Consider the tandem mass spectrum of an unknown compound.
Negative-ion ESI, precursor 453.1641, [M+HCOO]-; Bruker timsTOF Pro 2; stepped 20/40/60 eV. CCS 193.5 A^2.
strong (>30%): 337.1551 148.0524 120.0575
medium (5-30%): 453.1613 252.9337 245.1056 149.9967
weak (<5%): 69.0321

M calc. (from [M+HCOO]-): 453.1641 - 44.9982 = 408.1659 Da
Got 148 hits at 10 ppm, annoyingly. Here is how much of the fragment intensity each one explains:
C18H28Cl2F2N4 0.0 ppm, 98%
C19H20N8O3 +0.1 ppm, 98%
C21H23F3N2O3 -0.4 ppm, 97%
C21H23F3N2O3 or C19H20N8O3? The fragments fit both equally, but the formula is C21H23F3N2O3 (-0.4 ppm, RDBE 10).
Fragment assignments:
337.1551 C20H21N2O3-, loss of C2H3F3O2
148.0524 C9H8O2-, loss of C13H16F3N2O3
120.0575 C8H8O-, loss of C14H16F3N2O4
Possible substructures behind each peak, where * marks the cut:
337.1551 *C(O)C1CCCN1C(=O)c1cc(C)c(OCc2cccnc2)c(C)c1
148.0524 *Oc1c(C)cc(C(*)=O)cc1C
120.0575 *Oc1c(C)cc(*)cc1C
These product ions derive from C(Oc1c(C)cc(C(=O)N2CCCC2C(O)C(F)(F)F)cc1C)c1cccnc1, molecular formula C21H23F3N2O3.
